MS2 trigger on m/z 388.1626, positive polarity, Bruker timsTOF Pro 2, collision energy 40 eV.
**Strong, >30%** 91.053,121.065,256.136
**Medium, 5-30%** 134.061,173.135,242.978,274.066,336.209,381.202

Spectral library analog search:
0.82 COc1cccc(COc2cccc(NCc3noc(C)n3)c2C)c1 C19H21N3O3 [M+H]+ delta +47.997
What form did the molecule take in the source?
[M+Na]+
Possible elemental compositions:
C21H23N3O3 (-1.5 ppm), C18H24FN3O4 (-4.7 ppm), C9H26F2N7O4P (-5.0 ppm); 55 CHNOPSFCl formulas within 10 ppm
Deduce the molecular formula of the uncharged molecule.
C21H23N3O3
Interpreted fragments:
256.136 C16H18NO2+; 134.061 C8H8NO+; 121.065 C8H9O+
Q: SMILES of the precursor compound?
COc1cccc(COc2cccc(NCc3noc(C4CC4)n3)c2C)c1
